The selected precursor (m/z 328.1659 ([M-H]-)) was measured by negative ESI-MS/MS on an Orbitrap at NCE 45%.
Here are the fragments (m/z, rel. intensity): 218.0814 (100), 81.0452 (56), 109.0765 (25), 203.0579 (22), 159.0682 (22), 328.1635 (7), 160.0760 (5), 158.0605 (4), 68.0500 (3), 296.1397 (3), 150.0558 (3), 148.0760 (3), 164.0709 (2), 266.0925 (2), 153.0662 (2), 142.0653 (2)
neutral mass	329.1739
precursor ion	C18H22N3O3-
fragments	218.0814 C12H12NO3-, 203.0579 C11H9NO3-, 159.0682 C10H9NO-, 109.0765 C6H9N2-, 81.0452 C4H5N2-
formula	C18H23N3O3
rdbe	9
groups	ester, ketone, methoxy, pyrazole
smiles	CCn1cc(C2C(C(=O)OC)=C(C)NC3=C2C(=O)CCC3)c(C)n1
